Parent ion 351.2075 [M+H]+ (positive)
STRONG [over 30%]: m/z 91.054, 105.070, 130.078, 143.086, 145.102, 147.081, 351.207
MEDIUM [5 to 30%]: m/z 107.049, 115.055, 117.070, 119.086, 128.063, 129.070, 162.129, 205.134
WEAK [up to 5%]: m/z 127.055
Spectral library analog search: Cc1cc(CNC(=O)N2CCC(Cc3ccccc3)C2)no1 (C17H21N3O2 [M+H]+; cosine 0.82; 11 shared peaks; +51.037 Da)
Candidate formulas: C13H28FN6O2P (+2.0 ppm), C22H26N2O2 (+2.3 ppm), C14H31ClN6S (-4.9 ppm); 33 CHNOPSFCl formulas within 10 ppm
Top-ranked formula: C22H26N2O2
Peaks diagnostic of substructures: 91.054 = benzyl/tropylium
double_bond_equivalents: 11
Detected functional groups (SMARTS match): urea, benzene ring
Proposed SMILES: Cc1cccc(CC2CN(C(=O)NC(C)C3COc4ccccc43)C2)c1
Which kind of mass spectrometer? Bruker timsTOF Pro 2
CE: stepped 20/40/60 eV
Collision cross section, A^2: 185.0
